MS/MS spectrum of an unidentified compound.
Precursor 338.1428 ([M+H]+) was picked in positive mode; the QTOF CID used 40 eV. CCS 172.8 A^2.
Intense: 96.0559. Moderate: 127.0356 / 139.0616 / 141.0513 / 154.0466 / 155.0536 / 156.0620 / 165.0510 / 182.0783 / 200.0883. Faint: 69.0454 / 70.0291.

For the [M+H]+ case the neutral comes to 338.1428 - 1.0073 = 337.1355 Da.
Mass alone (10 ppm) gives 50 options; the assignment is C15H17F2N5O2, error +1.5 ppm, RDBE 9.
Major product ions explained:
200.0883 C10H12F2NO+, loss of C5H6N4O
182.0783 C10H10F2N+, loss of C5H8N4O2
156.0620 C8H8F2N+, loss of C7H10N4O2
139.0616 C5H7N4O+, loss of C10H11F2NO
96.0559 C4H6N3+, loss of C11H12F2N2O2
Q: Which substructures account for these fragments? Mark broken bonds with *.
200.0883 *N1CCOC(c2ccc(F)c(F)c2)C1
139.0616 *C(=O)NCc1ncn(C)n1
96.0559 *Cc1ncn(C)n1
These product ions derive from Cn1cnc(CNC(=O)N2CCOC(c3ccc(F)c(F)c3)C2)n1, molecular formula C15H17F2N5O2.
